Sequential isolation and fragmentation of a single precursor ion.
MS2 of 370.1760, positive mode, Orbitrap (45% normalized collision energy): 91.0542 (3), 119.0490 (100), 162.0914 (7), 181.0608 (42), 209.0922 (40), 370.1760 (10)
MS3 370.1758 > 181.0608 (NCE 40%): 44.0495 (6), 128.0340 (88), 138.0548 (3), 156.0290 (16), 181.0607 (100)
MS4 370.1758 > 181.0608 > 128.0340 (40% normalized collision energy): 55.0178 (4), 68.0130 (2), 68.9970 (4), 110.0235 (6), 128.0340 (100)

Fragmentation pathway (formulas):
C20H24N3O4+ -(C12H15NO)-> C8H9N2O3+ -(C3H3N)-> C5H6NO3+
Ionization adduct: [M+H]+. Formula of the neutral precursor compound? C20H23N3O4. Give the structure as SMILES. CCOc1cn2c(cc1=O)C(=O)N(CCNC(=O)c1ccccc1C)CC2.
